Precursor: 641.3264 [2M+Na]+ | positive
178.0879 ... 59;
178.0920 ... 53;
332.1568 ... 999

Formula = C15H23N3O4
Groups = carboxylic acid; amide; pyrazole
Smiles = CC(C)c1cc(C(=O)N(CCC(=O)O)CC2CCCO2)n[nH]1
Instrument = Bruker timsTOF Pro 2
Collision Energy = stepped 20/40/60 eV
Ccs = 241.3
